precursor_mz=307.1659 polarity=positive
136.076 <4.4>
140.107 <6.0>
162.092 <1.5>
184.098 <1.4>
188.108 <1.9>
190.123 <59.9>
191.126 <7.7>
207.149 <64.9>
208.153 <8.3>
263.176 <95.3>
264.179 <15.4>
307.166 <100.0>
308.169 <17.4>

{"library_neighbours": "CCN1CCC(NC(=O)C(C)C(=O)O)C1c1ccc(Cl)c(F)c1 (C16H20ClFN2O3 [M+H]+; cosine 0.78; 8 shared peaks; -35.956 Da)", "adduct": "[M+H]+", "formula": "C16H22N2O4", "precursor_ion": "C16H23N2O4+", "fragments": "263.176 C15H23N2O2+; 207.149 C12H19N2O+; 190.123 C12H16NO+", "smiles": "COc1ccccc1N1CCC(NC(=O)C(C)C(=O)O)CC1", "instrument": "Bruker timsTOF Pro 2", "collision_energy": "20 eV", "ccs": "171.7"}
